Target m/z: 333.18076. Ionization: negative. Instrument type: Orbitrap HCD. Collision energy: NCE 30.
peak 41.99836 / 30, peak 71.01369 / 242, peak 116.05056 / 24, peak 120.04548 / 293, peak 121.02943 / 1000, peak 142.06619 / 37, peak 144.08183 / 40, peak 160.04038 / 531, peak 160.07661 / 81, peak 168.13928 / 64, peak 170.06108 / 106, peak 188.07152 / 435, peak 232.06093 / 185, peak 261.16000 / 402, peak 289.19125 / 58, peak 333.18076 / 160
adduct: [M-H]-
formula: C18H26N2O4
fragments: 261.16000 C15H21N2O2-, 232.06093 C12H10NO4-, 188.07152 C11H10NO2-, 170.06108 C11H8NO-, 160.07661 C10H10NO-, 160.04038 C9H6NO2-, 120.04548 C7H6NO-, 71.01369 C3H3O2-
name: proglumide
smiles: CCCN(CCC)C(=O)C(CCC(=O)O)NC(=O)c1ccccc1
